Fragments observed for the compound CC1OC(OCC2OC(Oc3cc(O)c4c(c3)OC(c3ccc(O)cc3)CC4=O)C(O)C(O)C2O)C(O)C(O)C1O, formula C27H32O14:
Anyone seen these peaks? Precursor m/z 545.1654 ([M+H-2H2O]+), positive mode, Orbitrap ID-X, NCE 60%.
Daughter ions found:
# small (0-5%)
57.070 [C4H9+], 59.049 [C3H7O+], 69.033 [C4H5O+], 131.049 [C9H7O+], 173.024 [C10H5O3+], 175.039 [C10H7O3+], 287.092 [C16H15O5+], 305.103 [C16H17O6+]
# medium (5-30%)
85.028 [C4H5O2+], 147.044 [C9H7O2+], 159.044 [C10H7O2+], 201.018 [C11H5O4+], 202.026 [C11H6O4+]
# large (30-100%)
203.034 [C11H7O4+]
